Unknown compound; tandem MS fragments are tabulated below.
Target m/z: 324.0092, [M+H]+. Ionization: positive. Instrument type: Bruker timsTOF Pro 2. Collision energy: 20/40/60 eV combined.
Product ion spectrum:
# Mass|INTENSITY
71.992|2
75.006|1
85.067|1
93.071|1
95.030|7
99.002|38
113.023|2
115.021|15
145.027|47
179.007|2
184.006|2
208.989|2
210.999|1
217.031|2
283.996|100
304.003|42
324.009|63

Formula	C10H8F3N3O2S2
Smiles	Cc1nnc(NS(=O)(=O)c2ccccc2C(F)(F)F)s1
